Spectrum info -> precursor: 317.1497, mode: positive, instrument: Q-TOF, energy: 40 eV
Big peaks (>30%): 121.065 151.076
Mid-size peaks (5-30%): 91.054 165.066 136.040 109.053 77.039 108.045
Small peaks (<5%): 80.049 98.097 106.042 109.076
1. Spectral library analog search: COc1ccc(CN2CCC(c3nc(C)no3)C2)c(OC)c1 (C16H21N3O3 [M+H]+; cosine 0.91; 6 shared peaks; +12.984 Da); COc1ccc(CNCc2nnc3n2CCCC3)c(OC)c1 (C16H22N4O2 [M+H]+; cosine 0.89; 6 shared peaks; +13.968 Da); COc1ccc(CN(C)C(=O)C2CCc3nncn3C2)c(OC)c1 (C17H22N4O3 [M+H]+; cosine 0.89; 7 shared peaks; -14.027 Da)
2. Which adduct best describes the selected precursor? [M+H]+
3. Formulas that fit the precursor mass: C17H20N2O4 (+0.4 ppm), C14H27ClF2OS (-4.7 ppm), C10H25N2O7P (+7.9 ppm), C15H19F3N2O2 (+8.1 ppm), C17H20F4O (-8.2 ppm); 47 CHNOPSFCl formulas within 10 ppm
4. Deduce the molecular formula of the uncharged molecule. C17H20N2O4
5. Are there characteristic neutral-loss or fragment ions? 121.065 = methoxybenzyl, 91.054 = benzyl/tropylium, 77.039 = phenyl
6. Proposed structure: COc1ccc(CN(C)C(=O)c2ccn(C)c(=O)c2)c(OC)c1
